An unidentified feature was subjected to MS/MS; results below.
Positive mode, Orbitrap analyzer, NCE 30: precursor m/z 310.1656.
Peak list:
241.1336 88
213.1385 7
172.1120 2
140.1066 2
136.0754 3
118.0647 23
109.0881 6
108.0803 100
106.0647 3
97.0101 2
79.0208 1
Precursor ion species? [M+H]+. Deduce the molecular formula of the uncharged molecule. C17H19N5O. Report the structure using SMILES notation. Cc1ccc(C)n1CC(=O)Nc1ccc(Cn2cncn2)cc1.
